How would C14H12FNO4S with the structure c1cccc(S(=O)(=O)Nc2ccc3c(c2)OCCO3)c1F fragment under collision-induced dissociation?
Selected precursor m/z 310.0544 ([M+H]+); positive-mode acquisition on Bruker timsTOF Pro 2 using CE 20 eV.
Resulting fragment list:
strong (>30%): 150.0538 [C8H8NO2+] 150.0569
medium (5-30%): 78.0354
weak (<5%): 151.0652
